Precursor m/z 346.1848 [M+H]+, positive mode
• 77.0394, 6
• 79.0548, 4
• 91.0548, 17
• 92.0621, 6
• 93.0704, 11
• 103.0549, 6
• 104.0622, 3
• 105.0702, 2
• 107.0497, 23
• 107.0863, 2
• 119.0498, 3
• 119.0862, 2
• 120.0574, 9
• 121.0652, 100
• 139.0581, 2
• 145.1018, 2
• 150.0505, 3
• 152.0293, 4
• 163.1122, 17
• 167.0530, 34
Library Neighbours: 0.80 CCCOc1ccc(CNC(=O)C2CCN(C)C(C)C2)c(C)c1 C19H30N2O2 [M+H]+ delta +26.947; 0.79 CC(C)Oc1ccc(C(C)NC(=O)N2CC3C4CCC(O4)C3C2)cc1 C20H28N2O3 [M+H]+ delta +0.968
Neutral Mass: 345.1763
Formula: C20H27NO2S
Name: [1-(4-methanesulfinylphenyl)ethyl]({[3-(2-methylpropoxy)phenyl]methyl})amine
Smiles: CC(C)COc1cccc(CNC(C)c2ccc(S(C)=O)cc2)c1
Instrument: Bruker timsTOF Pro 2
Collision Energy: 40 eV
